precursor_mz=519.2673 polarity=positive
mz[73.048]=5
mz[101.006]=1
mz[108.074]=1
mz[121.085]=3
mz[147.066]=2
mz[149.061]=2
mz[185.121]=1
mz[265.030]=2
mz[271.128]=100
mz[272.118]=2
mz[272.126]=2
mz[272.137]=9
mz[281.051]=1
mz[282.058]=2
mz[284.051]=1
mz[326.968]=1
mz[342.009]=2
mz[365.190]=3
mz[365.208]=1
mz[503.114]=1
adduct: [2M+Na]+
neutral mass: 248.1386
formula: C11H16N6O
fragments: 271.128 C11H16N6NaO+
groups: alcohol
smiles: OC1(CNc2ccc3nnnn3n2)CCCCC1
instrument: Bruker timsTOF Pro 2
collision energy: 20/40/60 eV combined
ccs: 220.8
